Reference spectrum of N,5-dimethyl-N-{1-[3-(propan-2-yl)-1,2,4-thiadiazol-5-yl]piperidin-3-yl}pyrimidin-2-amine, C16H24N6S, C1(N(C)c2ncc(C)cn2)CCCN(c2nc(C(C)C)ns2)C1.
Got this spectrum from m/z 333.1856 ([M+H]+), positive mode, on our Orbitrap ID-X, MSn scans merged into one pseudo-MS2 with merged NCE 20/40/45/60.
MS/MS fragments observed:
59.9902 255
71.9901 128
108.0681 137
114.0371 169
156.0588 305
210.1059 999
232.1558 134
333.1851 677
